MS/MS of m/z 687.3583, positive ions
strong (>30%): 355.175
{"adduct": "[2M+Na]+", "formula": "C17H24N4O3", "instrument": "Bruker timsTOF Pro 2", "collision_energy": "20 eV", "ccs": "256.2"}
